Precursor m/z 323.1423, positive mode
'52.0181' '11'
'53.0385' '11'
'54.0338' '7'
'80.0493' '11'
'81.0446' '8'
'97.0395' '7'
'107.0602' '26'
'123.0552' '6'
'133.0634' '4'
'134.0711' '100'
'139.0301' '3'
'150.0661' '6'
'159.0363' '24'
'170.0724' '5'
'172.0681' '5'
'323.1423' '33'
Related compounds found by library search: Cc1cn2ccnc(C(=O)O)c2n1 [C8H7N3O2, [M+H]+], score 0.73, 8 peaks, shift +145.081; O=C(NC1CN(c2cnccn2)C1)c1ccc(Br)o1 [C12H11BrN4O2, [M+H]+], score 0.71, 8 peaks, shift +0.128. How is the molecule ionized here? [M+H]+. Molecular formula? C14H16F2N6O. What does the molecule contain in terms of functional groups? amide; pyrazole. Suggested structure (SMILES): CN(C(=O)c1cn(C)nc1C(F)F)C1CN(c2cnccn2)C1. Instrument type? Orbitrap ID-X, MSn scans merged into one pseudo-MS2. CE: NCE 20/30/40/60 merged.
